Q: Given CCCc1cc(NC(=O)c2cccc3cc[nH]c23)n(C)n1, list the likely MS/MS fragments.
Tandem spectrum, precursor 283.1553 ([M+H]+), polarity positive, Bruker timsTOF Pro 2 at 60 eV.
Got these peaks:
81.045;4|83.049;2|89.039;33|96.056;14|98.072;27|110.072;5|111.080;20|116.050;100|140.119;17|144.046;8
